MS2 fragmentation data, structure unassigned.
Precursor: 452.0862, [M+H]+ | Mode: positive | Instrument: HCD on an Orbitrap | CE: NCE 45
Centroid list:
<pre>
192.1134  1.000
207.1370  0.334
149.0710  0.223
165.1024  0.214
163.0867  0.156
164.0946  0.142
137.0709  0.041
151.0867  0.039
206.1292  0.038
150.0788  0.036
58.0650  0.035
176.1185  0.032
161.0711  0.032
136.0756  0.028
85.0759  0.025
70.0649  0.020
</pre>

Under [M+H]+, neutral M equals 452.0862 - 1.0073 = 451.0789 Da.
Elemental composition C20H22ClN3O3S2 (-0.4 ppm, RDBE 11), picked from 168 formulas within 5 ppm.
Assign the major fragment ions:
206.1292 C11H16N3O+, loss of C9H7ClO2S2
192.1134 C10H14N3O+, loss of C10H9ClO2S2
176.1185 C10H14N3+, loss of C10H9ClO3S2
165.1024 C9H13N2O+, loss of C11H10ClNO2S2
163.0867 C9H11N2O+, loss of C11H12ClNO2S2
151.0867 C8H11N2O+, loss of C12H12ClNO2S2
149.0710 C8H9N2O+, loss of C12H14ClNO2S2
137.0709 C7H9N2O+, loss of C13H14ClNO2S2
58.0650 C3H8N+, loss of C17H15ClN2O3S2
Q: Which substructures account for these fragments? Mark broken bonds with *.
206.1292 *Nc1ccc(OC)c(N2CCNCC2)c1
192.1134 *Nc1ccc(O*)c(N2CCNCC2)c1
176.1185 *Nc1ccc(*)c(N2CCNCC2)c1
What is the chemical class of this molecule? Organoheterocyclic compounds > Diazinanes > Piperazines
Annotation: COc1ccc(NS(=O)(=O)c2sc3ccc(Cl)cc3c2C)cc1N1CCNCC1, C20H22ClN3O3S2
